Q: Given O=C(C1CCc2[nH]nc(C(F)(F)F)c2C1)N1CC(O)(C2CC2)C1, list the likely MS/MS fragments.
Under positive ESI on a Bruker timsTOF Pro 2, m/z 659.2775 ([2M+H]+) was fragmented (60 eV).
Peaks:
**+++ (over 30%)** 96.081
**++ (5 to 30%)** 262.135 187.069
